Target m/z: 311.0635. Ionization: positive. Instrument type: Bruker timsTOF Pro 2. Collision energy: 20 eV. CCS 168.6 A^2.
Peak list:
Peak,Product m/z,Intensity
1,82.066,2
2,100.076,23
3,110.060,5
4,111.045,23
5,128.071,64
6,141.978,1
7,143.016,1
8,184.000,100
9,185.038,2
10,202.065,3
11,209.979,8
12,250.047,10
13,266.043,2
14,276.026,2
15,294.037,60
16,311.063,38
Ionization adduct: [M+H]+
Suggest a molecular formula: C12H14N4O2S2
Translate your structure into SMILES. NC(=O)CCCCC(=O)Nc1nc(-c2cccs2)ns1
